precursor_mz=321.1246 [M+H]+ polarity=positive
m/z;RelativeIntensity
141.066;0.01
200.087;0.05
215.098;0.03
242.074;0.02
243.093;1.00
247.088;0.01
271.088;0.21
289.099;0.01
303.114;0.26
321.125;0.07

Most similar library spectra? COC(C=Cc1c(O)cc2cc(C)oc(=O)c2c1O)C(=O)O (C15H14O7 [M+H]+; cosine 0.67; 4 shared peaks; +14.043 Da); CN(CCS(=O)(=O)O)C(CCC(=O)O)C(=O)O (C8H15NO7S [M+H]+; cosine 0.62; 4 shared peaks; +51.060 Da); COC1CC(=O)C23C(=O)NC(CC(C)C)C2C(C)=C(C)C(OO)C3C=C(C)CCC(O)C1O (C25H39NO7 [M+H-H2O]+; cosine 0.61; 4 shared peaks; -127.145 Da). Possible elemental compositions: C16H17FN2O4 (+0.3 ppm), C11H20F4N2O2S (-2.6 ppm), C13H18F2N2O5 (-3.3 ppm); 30 CHNOPSFCl formulas within 5 ppm. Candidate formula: C16H17FN2O4. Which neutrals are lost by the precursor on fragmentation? H2O (water) to 303.114. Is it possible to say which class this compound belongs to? Benzenoids > Benzene and substituted derivatives > Halobenzenes. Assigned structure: COC(=O)C1C(c2cccc(F)c2)c2c([nH][nH]c2=O)CC1(C)O. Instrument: Orbitrap ID-X. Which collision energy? NCE 30.
